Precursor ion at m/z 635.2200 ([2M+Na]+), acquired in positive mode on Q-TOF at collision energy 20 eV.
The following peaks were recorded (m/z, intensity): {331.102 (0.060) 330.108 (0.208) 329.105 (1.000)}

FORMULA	C14H18N4O2S
